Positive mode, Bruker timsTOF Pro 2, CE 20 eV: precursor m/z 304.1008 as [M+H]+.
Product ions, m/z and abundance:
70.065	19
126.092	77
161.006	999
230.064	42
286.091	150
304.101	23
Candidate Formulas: C16H17NO3S (+2.0 ppm), C11H18ClN5OS (+4.8 ppm), C10H17ClF3N3O2 (-8.6 ppm); 45 CHNOPSFCl formulas within 10 ppm
Formula: C16H17NO3S
Name: 3-[1-(1-benzothiophen-2-yl)-N-cyclopropylformamido]-2-methylpropanoic acid
Smiles: CC(CN(C(=O)c1cc2ccccc2s1)C1CC1)C(=O)O
